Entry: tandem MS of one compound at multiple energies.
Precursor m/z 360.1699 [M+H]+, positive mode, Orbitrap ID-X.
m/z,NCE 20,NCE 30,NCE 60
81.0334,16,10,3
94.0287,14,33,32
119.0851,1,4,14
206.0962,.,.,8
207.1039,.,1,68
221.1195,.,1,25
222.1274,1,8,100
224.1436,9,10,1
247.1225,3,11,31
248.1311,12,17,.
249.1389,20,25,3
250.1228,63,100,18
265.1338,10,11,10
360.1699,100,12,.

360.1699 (C22H22N3O2+) dominates at low energy and 222.1274 (C16H16N+) at high energy.
FRAGMENTS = 265.1338 C17H17N2O+; 250.1228 C17H16NO+; 249.1389 C17H17N2+; 248.1311 C17H16N2+; 247.1225 C17H15N2+; 224.1436 C16H18N+; 222.1274 C16H16N+; 221.1195 C16H15N+
FORMULA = C22H21N3O2
SMILES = c1coc(C=NNC(=O)c2cccc(N3Cc4cc(C)c(C)cc4C3)c2)c1
